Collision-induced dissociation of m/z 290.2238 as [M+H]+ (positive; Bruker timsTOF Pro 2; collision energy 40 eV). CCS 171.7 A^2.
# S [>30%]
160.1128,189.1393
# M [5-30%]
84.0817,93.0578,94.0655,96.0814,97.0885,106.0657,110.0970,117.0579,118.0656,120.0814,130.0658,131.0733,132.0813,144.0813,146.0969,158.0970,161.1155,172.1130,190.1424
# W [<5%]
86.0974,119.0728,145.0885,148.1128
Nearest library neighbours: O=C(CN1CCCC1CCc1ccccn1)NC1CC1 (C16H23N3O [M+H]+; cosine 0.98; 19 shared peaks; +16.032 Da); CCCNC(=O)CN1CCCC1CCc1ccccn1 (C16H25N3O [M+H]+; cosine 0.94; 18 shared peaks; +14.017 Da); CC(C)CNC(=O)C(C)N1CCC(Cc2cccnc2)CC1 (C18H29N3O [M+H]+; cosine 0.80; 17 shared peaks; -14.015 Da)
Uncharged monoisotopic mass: 289.2154
So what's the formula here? C17H27N3O
Give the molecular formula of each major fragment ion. 189.1393 C12H17N2+, 160.1128 C11H14N+, 146.0969 C10H12N+, 120.0814 C8H10N+, 118.0656 C8H8N+, 110.0970 C7H12N+, 96.0814 C6H10N+, 93.0578 C6H7N+
Library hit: N-(butan-2-yl)-2-[(2R)-2-[2-(pyridin-2-yl)ethyl]pyrrolidin-1-yl]acetamide
Can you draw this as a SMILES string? CCC(C)NC(=O)CN1CCCC1CCc1ccccn1
